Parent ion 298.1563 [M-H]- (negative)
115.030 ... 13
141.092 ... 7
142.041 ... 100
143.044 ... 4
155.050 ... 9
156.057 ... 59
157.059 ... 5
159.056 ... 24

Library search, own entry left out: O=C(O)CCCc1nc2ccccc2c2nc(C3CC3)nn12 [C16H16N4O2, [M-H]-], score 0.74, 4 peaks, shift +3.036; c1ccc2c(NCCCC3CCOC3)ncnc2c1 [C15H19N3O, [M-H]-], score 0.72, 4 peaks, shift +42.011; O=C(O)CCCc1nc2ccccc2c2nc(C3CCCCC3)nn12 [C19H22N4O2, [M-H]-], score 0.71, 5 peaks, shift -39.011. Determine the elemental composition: C17H21N3O2. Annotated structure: CCC1(c2nc(-c3ccccc3NC(C)=O)no2)CCCC1. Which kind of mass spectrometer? Bruker timsTOF Pro 2. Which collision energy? 60 eV. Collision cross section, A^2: 175.7.
